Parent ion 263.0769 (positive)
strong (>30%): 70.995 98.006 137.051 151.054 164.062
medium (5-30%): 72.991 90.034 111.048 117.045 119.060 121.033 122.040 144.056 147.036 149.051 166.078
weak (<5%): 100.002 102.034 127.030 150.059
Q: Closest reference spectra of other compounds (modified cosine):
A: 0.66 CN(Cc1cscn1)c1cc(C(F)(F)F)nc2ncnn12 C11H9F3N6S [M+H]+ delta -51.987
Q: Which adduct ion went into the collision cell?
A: [M+H]+
Q: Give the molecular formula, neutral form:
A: C12H11FN4S
Q: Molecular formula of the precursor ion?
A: C12H12FN4S+
Q: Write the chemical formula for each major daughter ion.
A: 164.062 C8H7FN3+, 147.036 C8H4FN2+, 137.051 C7H6FN2+, 117.045 C7H5N2+, 98.006 C4H4NS+
Q: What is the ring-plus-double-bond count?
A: 9
Q: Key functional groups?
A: benzene ring; imidazole; thiazole; aryl fluoride
Q: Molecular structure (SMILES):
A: c12nc(NCc3cscn3)n(C)c1cccc2F
Q: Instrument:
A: Bruker timsTOF Pro 2
Q: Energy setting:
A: 60 eV
Q: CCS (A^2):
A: 152.9
